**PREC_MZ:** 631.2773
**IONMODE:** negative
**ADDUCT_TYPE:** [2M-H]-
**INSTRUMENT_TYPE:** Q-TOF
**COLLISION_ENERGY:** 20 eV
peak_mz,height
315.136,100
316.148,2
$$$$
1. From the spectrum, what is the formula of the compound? C17H20N2O4
